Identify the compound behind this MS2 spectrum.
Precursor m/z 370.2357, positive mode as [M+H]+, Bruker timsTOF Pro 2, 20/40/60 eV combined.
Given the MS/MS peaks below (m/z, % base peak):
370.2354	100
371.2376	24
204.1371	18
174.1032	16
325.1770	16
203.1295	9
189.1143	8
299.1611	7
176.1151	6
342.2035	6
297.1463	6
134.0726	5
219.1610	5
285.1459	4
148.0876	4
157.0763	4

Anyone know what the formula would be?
C19H27N7O
Elucidated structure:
Cc1nc(C(=O)N2CCn3nccc3C2)nc(N2CCC(N(C)C)C2)c1C
